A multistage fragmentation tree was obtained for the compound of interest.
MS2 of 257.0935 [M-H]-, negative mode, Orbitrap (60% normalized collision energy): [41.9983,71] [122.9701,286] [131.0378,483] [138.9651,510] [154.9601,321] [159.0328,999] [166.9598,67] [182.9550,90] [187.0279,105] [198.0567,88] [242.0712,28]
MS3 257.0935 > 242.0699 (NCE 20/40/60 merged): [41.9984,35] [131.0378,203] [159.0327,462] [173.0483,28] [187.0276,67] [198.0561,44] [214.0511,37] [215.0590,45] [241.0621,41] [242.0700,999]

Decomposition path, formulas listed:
C14H13N2O3- -(CH3)-> C13H10N2O3-
Predicted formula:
C14H14N2O3
Report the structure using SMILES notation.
COc1ccc2[nH]c(=O)c(C(=O)NC3CC3)cc2c1
